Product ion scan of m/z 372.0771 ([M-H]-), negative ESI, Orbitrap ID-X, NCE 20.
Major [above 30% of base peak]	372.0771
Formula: C16H15N5O4S
Precursor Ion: C16H14N5O4S-
